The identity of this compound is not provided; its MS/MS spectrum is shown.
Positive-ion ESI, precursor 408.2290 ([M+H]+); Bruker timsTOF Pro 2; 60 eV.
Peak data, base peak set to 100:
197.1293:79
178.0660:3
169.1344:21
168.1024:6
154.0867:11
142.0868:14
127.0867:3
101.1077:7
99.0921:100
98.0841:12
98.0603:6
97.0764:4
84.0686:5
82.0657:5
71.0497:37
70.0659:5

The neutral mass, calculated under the [M+H]+ assumption, is 408.2290 - 1.0073 = 407.2217 Da.
Q: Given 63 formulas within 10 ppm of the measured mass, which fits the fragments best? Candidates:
C15H31FN7O3P +1.8 ppm, 100%
C24H29N3O3 +2.0 ppm, 100%
C13H29N9O6 -5.8 ppm, 99%
Candidate C24H29N3O3 preferred (+2.0 ppm, RDBE 12); candidates such as C15H31FN7O3P achieve the same coverage only with more heteroatom kinds.
Fragment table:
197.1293 C10H17N2O2+, loss of C14H13NO
169.1344 C9H17N2O+, loss of C15H13NO2
142.0868 C7H12NO2+, loss of C17H18N2O
99.0921 C5H11N2+, loss of C19H19NO3
71.0497 C4H7O+, loss of C20H23N3O2
It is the C24H29N3O3 compound drawn as O=C(CCN1CCN(C(=O)C2CCCO2)CC1)Nc1ccccc1-c1ccccc1.
